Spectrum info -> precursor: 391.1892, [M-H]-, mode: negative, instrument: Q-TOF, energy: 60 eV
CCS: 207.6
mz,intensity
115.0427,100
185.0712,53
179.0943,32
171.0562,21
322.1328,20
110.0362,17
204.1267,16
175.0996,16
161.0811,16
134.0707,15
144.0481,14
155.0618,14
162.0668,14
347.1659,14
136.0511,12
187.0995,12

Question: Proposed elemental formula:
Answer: C21H24N6O2
Question: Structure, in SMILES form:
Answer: O=C(c1ccc2cc[nH]c2c1)N1CCN(c2cc(N3CCOCC3)ncn2)CC1
